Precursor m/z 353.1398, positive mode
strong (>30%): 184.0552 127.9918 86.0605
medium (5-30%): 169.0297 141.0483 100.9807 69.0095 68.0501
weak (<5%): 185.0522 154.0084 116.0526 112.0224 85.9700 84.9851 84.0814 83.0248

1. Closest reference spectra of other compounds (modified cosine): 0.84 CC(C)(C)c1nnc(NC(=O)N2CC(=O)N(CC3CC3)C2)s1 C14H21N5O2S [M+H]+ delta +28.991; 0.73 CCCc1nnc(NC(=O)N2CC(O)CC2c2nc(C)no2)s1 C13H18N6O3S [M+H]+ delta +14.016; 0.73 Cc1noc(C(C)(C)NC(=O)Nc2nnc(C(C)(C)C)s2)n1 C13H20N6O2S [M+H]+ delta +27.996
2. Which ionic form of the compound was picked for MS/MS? [M+H]+
3. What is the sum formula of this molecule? C14H20N6O3S
4. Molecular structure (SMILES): CC(C)(C)c1nnc(NC(=O)N2CC(O)CC2c2nc(C)no2)s1
5. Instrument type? Bruker timsTOF Pro 2
6. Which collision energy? 60 eV
7. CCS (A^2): 184.7
